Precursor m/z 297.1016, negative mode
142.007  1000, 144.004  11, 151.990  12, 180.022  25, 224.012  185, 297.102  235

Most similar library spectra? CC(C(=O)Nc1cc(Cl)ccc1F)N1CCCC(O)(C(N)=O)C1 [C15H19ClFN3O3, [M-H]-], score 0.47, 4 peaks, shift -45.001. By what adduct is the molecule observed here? [M-H]-. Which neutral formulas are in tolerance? C14H19ClN2O3 (+1.5 ppm), C12H18ClF3N2O (+9.7 ppm), C11H23ClN2O3S (-9.8 ppm); 38 CHNOPSFCl formulas within 10 ppm. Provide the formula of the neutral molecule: C14H19ClN2O3. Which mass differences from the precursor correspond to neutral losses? C4H11N (diethylamine) to 224.012. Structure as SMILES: CCN(CC)C(=O)CCC(=O)Nc1cccc(Cl)c1O. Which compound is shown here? N'-(3-chloro-2-hydroxyphenyl)-N,N-diethylbutanediamide. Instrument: Bruker timsTOF Pro 2. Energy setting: stepped 20/40/60 eV. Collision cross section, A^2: 168.1.
